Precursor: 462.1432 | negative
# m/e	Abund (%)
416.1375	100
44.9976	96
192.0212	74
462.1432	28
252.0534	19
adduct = [M+HCOO]-
neutral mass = 417.1455
candidate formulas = C21H24ClN3O4 (-1.3 ppm), C13H29FN5O3PS2 (+4.0 ppm), C14H23N7O6S (+4.7 ppm); 76 CHNOPSFCl formulas within 5 ppm
formula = C21H24ClN3O4
neutral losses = CH2O2 (formic acid from the adduct) to 416.1375
smiles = COc1ccc(CCNC(=O)NC2CC(=O)N(c3ccc(Cl)cc3)C2)cc1OC
instrument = Orbitrap ID-X
collision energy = 15% (normalized)
